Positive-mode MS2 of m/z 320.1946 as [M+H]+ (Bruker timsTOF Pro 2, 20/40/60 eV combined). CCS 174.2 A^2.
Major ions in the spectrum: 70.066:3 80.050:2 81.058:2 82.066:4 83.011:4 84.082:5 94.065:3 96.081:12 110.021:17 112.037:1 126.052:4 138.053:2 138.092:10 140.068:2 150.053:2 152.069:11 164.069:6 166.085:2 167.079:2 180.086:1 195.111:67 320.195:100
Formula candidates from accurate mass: C15H24F3N3O (+0.6 ppm), C13H29N5S2 (+2.8 ppm), C18H23F2N3 (+4.1 ppm), C12H25N5O5 (+5.5 ppm), C10H25N9OS (-9.3 ppm); 16 CHNOPSFCl formulas within 10 ppm. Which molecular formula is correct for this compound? C15H24F3N3O. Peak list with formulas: 195.111 C8H14F3N2+; 110.021 C3H3F3N+; 96.081 C6H10N+. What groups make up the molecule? tertiary amine, trifluoromethyl. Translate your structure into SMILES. c1nc(CN2CCCN(CC(F)(F)F)CC2)oc1C(C)(C)C.
